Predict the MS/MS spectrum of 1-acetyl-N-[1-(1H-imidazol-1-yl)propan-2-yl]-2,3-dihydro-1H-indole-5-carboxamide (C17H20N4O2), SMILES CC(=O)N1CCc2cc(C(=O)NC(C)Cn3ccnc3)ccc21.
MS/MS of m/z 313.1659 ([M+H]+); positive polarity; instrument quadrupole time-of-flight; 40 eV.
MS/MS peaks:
strong (>30%): 245.1293 188.0713 146.0608
medium (5-30%): 203.1186 118.0654
Ion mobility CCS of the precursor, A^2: 182.7
